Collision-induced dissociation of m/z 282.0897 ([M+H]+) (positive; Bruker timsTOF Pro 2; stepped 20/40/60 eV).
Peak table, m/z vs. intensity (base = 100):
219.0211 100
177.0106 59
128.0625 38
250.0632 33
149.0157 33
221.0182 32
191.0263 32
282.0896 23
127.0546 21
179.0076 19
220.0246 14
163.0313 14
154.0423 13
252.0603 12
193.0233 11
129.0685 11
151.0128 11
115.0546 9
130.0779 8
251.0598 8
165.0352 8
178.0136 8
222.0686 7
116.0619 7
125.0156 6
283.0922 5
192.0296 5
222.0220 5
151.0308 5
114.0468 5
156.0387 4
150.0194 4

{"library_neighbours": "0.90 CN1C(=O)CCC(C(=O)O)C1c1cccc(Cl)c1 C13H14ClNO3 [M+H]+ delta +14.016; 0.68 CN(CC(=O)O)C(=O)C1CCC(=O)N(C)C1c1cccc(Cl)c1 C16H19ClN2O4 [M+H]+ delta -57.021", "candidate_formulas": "C14H16ClNO3 (+2.0 ppm), C12H12F5NO (-5.3 ppm), C10H20NO4PS (-9.4 ppm), C17H12FNO2 (-9.9 ppm); 33 CHNOPSFCl formulas within 10 ppm", "formula": "C14H16ClNO3", "smiles": "COC(=O)C1CCC(=O)N(C)C1c1cccc(Cl)c1"}
